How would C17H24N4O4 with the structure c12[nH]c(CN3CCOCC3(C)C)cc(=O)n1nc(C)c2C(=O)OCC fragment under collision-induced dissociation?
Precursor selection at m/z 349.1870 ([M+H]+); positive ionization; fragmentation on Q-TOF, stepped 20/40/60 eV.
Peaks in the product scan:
tall [> 30 %]: [231.0887 [C11H11N4O2+]	277.1302 [C13H17N4O3+]	349.1876 [C17H25N4O4+]]
medium [5–30 %]: [134.0720 [C7H8N3+]	160.0521 [C8H6N3O+]	162.0674 [C8H8N3O+]	175.0848	188.0624	189.0711	190.0625 [C9H8N3O2+]	203.0935 [C10H11N4O+]	303.1465 [C15H19N4O3+]]
